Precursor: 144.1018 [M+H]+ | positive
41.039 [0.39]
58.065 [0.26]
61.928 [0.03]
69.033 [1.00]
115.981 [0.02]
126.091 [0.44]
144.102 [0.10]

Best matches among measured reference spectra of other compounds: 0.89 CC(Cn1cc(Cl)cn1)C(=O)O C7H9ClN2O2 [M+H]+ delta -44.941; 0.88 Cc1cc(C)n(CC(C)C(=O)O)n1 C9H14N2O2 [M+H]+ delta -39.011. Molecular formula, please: C7H13NO2. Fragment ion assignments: 126.091 C7H12NO+; 69.033 C4H5O+; 58.065 C3H8N+; 41.039 C3H5+. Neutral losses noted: H2O (water) to 126.091. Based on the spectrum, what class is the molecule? Organic acids and derivatives > Carboxylic acids and derivatives > Carboxylic acid derivatives. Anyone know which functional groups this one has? amide; alcohol. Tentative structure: C=C(C)C(=O)NCC(C)O. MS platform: Orbitrap ID-X, MSn scans merged into one pseudo-MS2. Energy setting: merged NCE 15/20/40/60.
